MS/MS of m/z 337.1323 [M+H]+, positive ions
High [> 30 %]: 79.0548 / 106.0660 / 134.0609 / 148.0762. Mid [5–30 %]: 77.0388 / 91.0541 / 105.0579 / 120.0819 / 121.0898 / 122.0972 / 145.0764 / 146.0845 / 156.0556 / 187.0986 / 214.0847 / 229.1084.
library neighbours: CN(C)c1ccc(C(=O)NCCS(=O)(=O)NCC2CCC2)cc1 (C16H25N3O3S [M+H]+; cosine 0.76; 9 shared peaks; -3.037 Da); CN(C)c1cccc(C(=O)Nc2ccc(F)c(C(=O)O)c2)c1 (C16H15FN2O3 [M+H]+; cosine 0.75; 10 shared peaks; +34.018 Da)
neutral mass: 336.1256
formula: C15H20N4O3S
precursor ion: C15H21N4O3S+
fragments: 229.1084 C12H13N4O+, 187.0986 C10H11N4+, 148.0762 C9H10NO+, 134.0609 C8H8NO+, 120.0819 C8H10N+, 106.0660 C7H8N+, 79.0548 C6H7+, 77.0388 C6H5+
diagnostic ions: 77.0388 = phenyl
groups: amide; sulfone; aniline nitrogen; benzene ring; pyrazole
smiles: c1cc(N(C)C)ccc1C(=O)Nc1ccn(CCS(C)(=O)=O)n1
instrument: Bruker timsTOF Pro 2
collision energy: 60 eV
ccs: 169.5
